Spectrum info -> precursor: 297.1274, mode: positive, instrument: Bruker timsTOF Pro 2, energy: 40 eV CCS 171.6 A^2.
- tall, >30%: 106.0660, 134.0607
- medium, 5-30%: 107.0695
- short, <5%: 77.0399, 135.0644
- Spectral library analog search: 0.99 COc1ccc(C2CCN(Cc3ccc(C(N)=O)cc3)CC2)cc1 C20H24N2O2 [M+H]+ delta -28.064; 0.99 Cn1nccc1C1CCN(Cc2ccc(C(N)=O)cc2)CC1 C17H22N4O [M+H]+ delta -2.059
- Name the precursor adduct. [M+H]+
- Which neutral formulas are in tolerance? C14H18ClFN4 (-0.9 ppm), C11H21FN2O4S (-1.6 ppm), C14H20N2O3S (+2.2 ppm), C12H17FN6S (-6.1 ppm); 32 CHNOPSFCl formulas within 10 ppm
- Elemental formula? C14H20N2O3S
- Ion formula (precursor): C14H21N2O3S+
- What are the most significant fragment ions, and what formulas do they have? 134.0607 C8H8NO+, 106.0660 C7H8N+
- Can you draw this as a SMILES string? CC1CCS(=O)(=O)CCN1Cc1ccc(C(N)=O)cc1
